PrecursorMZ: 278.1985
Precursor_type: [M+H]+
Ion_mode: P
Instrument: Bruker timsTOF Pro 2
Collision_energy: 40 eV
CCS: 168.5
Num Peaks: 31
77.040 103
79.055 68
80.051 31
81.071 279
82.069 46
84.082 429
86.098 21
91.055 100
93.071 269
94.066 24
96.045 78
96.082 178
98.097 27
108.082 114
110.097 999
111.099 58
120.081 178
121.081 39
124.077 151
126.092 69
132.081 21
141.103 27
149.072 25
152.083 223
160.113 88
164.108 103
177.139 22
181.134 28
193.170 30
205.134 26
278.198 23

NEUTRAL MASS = 277.1903
PRECURSOR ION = C14H24N5O+
FRAGMENTS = 152.083 C7H10N3O+, 110.097 C7H12N+, 93.071 C7H9+, 84.082 C5H10N+, 81.071 C6H9+
FORMULA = C14H23N5O
RDBE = 6
GROUPS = amide, primary amine, pyrrolidine
SMILES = CCc1c(C(=O)N2CC3CCCC3(N)C2)nnn1CC
